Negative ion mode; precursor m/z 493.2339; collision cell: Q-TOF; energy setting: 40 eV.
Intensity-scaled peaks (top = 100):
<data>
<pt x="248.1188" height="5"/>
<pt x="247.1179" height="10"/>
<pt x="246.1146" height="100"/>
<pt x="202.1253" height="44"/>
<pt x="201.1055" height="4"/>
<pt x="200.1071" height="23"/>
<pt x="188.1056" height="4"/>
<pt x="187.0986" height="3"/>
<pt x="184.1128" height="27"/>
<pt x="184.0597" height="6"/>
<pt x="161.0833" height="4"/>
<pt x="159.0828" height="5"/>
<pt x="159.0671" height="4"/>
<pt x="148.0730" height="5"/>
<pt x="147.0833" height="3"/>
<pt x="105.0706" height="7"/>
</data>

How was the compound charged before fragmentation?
[2M-H]-
Composition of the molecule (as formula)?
C14H17NO3
What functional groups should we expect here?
carboxylic acid; amide; benzene ring
Structure, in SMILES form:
C=CCN(CC(=O)O)C(=O)c1cc(C)cc(C)c1
Known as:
2-[1-(3,5-dimethylphenyl)-N-(prop-2-en-1-yl)formamido]acetic acid
